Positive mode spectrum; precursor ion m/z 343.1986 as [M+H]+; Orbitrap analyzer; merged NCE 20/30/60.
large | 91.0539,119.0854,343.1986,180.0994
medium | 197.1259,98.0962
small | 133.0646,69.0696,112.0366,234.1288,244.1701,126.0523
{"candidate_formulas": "C21H24F2N2 (+1.7 ppm), C18H25F3N2O (-1.7 ppm), C20H29ClF2 (-3.7 ppm); 16 CHNOPSFCl formulas within 5 ppm", "formula": "C18H25F3N2O", "smiles": "CCC(C(=O)NCC1CCN(CC(F)(F)F)CC1)c1ccccc1"}
